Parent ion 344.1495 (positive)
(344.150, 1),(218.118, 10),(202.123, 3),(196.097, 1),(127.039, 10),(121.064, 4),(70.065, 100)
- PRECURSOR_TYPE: [M+H]+
- Neutral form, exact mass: 343.1420
- Candidate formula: C19H21NO5
- Top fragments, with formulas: 218.118 C13H16NO2+, 127.039 C6H7O3+, 121.064 C8H9O+, 70.065 C4H8N+
- SMILES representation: COc1cccc(CC(=O)N2CCC(Oc3cc(C)oc(=O)c3)C2)c1
- Instrument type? Orbitrap ID-X
- Energy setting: NCE 30
